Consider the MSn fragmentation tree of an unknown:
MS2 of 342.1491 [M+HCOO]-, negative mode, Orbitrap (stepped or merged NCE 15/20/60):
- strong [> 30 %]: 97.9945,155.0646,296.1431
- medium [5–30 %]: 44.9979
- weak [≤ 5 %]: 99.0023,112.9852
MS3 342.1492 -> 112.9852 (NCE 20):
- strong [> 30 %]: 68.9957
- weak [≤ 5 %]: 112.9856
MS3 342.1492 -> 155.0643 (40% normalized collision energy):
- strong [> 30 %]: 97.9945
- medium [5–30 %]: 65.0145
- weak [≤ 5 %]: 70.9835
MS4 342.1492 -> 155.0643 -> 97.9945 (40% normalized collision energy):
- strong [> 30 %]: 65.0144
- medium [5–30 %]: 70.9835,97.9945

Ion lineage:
C15H24N3O4S- -(C8H13NO4)-> C7H11N2S- -(C4H9)-> C3H2N2S-
{"formula": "C14H23N3O2S", "smiles": "CC(C)(C)c1cnc(NC(=O)NC2CC(O)C2(C)C)s1"}
